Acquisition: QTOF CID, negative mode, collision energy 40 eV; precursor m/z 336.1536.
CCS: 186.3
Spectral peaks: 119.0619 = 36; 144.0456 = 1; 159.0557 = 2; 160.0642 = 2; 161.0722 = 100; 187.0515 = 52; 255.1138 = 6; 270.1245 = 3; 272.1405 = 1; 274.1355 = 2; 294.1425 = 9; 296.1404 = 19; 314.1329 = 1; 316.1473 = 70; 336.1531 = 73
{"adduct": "[M-H]-", "formula": "C17H21F2N3O2", "smiles": "O=C1CCc2ccc(NC(=O)C3CCN(CC(F)F)CC3)cc2N1", "name": "1-(2,2-difluoroethyl)-N-(2-oxo-1,2,3,4-tetrahydroquinolin-7-yl)piperidine-4-carboxamide"}
